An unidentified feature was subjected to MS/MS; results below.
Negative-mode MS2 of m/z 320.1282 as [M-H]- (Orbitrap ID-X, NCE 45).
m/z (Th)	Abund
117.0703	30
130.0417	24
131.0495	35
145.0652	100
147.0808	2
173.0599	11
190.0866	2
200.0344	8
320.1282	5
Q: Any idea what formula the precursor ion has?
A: C20H18NO3-
Q: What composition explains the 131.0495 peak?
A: C9H7O-
Q: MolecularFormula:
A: C20H19NO3
Q: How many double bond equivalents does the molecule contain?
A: 12
Q: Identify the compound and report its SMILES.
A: CC(=O)C1=C(O)C(=O)N(C(C)c2ccccc2)C1c1ccccc1
